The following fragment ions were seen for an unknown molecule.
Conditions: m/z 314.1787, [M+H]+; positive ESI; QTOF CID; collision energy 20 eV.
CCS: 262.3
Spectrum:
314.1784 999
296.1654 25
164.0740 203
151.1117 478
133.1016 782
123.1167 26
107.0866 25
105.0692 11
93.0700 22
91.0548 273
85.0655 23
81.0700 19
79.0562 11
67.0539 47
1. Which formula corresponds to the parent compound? C16H27NO3S
2. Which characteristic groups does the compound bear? amide
3. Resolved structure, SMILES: O=C(NCC1CCCCS1(=O)=O)C1CC1C1CCCCC1
